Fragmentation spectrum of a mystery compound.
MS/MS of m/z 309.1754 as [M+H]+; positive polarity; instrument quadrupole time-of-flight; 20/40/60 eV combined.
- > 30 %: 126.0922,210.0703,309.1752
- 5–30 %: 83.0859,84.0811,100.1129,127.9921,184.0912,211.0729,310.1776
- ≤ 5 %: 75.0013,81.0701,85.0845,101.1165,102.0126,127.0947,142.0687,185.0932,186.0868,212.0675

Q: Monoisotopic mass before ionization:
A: 308.1671
Q: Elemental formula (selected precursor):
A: C15H25N4OS+
Q: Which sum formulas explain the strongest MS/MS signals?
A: 210.0703 C9H12N3OS+; 184.0912 C8H14N3S+; 126.0922 C7H12NO+; 84.0811 C5H10N+; 83.0859 C6H11+
Q: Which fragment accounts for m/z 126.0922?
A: C7H12NO+
Q: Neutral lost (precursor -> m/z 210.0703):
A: C6H13N
Q: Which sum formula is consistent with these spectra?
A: C15H24N4OS
Q: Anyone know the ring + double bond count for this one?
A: 6
Q: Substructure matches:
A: urea, pyrrolidine
Q: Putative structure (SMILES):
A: CC1(C)CCCN1C(=O)Nc1nnc(C2CCCCC2)s1
